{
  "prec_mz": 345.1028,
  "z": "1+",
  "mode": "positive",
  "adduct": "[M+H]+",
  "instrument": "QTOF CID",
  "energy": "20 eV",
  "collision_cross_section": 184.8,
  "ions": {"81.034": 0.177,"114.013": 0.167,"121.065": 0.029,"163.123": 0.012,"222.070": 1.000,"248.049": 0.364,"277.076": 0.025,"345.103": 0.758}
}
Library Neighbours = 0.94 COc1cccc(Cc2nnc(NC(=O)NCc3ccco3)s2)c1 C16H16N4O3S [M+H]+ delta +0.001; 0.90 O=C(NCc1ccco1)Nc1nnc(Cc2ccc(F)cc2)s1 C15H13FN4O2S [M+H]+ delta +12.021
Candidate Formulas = C16H14ClFN6 (+0.8 ppm), C16H16N4O3S (+3.5 ppm), C17H9FN8 (+6.1 ppm), C9H10F6N8 (+6.6 ppm), C21H16N2OS (-8.2 ppm); 94 CHNOPSFCl formulas within 10 ppm
Formula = C16H16N4O3S
Fragments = 248.049 C11H10N3O2S+, 222.070 C10H12N3OS+, 114.013 C3H4N3S+, 81.034 C5H5O+
Groups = methoxy; urea; benzene ring; furan
Smiles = COc1ccc(Cc2nnc(NC(=O)NCc3ccco3)s2)cc1
